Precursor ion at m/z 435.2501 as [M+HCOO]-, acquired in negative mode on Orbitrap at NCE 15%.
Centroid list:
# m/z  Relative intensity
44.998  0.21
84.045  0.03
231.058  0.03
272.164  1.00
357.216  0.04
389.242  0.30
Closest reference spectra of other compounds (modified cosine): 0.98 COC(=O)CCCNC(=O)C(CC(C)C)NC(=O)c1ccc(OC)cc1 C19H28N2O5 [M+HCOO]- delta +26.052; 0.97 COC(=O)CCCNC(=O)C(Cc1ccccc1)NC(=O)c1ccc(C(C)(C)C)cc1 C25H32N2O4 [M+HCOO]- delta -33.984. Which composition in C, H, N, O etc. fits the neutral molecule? C22H34N2O4. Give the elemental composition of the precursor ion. C23H35N2O6-. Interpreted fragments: 44.998 CHO2-. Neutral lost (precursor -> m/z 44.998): C22H34N2O4. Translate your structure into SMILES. COC(=O)CCCNC(=O)C(CC(C)C)NC(=O)c1ccc(C(C)(C)C)cc1.
